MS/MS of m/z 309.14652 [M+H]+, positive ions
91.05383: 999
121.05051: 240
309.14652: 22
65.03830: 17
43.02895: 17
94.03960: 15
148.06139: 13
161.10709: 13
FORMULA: C16H16N6O
FRAGMENTS: 121.05051 C5H5N4+; 91.05383 C7H7+
DIAGNOSTIC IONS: 91.05383 = benzyl/tropylium
RDBE: 12
GROUPS: lactam; benzene ring; piperazine
SMILES: O=C1CN(c2ccc3nncn3n2)CCN1Cc1ccccc1
NAME: 1-benzyl-4-{[1,2,4]triazolo[4,3-b]pyridazin-6-yl}piperazin-2-one
INSTRUMENT: Orbitrap ID-X
COLLISION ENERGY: NCE 60
